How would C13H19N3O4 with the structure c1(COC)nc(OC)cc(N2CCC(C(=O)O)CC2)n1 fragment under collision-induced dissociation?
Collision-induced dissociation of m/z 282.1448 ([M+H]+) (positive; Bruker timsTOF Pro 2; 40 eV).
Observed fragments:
(82.0298;0.36);
(82.0664;0.57);
(123.0562;0.15);
(128.0716;1.00);
(133.0769;0.08);
(149.0715;0.07);
(182.0933;0.07);
(190.0982;0.07);
(204.1136;0.11);
(236.1399;0.07);
(250.1196;0.28);
(282.1455;0.24)
